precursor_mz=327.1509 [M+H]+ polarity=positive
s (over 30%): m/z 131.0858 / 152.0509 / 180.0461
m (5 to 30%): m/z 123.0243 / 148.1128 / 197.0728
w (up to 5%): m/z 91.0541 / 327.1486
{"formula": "C19H19FN2O2", "smiles": "CC1(NC(=O)CNC(=O)c2cccc(F)c2)Cc2ccccc2C1", "instrument": "Bruker timsTOF Pro 2", "collision_energy": "20 eV", "ccs": "182.8"}
